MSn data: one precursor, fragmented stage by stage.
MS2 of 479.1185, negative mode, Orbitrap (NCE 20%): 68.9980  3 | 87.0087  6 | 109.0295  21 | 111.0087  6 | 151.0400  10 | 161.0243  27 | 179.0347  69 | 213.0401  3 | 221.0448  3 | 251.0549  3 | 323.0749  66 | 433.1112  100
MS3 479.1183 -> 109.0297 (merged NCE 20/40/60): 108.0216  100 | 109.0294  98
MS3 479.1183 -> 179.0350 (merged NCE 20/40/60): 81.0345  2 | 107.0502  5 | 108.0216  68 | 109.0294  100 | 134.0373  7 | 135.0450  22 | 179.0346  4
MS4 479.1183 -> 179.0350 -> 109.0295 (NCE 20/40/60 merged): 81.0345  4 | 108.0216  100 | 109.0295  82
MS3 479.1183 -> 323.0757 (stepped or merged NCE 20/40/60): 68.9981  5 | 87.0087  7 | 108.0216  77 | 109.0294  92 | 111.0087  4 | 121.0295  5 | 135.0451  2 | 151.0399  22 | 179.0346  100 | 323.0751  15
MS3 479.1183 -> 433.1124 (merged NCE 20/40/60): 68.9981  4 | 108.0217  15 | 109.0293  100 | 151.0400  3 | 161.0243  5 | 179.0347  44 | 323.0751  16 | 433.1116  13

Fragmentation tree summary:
C22H23O12- -(C16H18O10)-> C6H5O2-
C22H23O12- -(C13H16O8)-> C9H7O4- -(C3H2O2)-> C6H5O2-
C22H23O12- -(C7H8O4)-> C15H15O8-
C22H23O12- -(CH2O2)-> C21H21O10-
Adduct: [M+HCOO]-
Formula: C21H22O10
Smiles: O=C1C=CC(O)(C=CC(=O)OCC2OC(Oc3ccc(O)cc3)C(O)C(O)C2O)C=C1
Name: Robustaside D
